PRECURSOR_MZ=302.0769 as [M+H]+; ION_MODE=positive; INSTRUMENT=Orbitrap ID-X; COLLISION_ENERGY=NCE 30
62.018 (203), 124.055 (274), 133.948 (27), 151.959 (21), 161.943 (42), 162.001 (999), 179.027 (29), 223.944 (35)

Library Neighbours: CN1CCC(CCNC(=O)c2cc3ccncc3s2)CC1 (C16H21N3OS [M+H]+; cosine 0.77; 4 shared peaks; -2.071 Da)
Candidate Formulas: C11H15ClF3NO3 (+1.2 ppm), C20H9F2N (-2.3 ppm), C15H12FN3OS (+3.7 ppm); 21 CHNOPSFCl formulas within 5 ppm
Formula: C15H12FN3OS
Smiles: O=C(NC(C)c1ncccc1F)c1ccc2ncsc2c1
